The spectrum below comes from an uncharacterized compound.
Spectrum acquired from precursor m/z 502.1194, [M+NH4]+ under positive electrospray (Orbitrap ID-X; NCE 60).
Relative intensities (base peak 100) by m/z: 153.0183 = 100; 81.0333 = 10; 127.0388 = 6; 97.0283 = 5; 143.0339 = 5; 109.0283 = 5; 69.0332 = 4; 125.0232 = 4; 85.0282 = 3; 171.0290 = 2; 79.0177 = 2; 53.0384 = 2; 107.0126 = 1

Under [M+NH4]+, neutral M equals 502.1194 - 18.0338 = 484.0856 Da.
The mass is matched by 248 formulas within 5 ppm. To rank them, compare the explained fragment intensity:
C23H23Cl2FO6 0.0 ppm, 100%
C15H17N8O9P -0.1 ppm, 100%
C20H11F3N8O4 +0.1 ppm, 100%
C22H14F6N2O4 -0.4 ppm, 100%
C20H20O14 +0.6 ppm, 100%
Rather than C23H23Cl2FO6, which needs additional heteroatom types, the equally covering C20H20O14 is selected (+0.6 ppm, RDBE 11).
Fragment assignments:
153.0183 C7H5O4+, loss of C13H19NO10
143.0339 C6H7O4+, loss of C14H17NO10
127.0388 C6H7O3+, loss of C14H17NO11
125.0232 C6H5O3+, loss of C14H19NO11
109.0283 C6H5O2+, loss of C14H19NO12
97.0283 C5H5O2+, loss of C15H19NO12
81.0333 C5H5O+, loss of C15H19NO13
69.0332 C4H5O+, loss of C16H19NO13
NPClassifier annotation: Shikimates and Phenylpropanoids > Phenolic acids (C6-C1) > Gallotannins
Best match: O=C(OCC1OC(OC(=O)c2cc(O)c(O)c(O)c2)C(O)C(O)C1O)c1cc(O)c(O)c(O)c1 [C20H20O14]
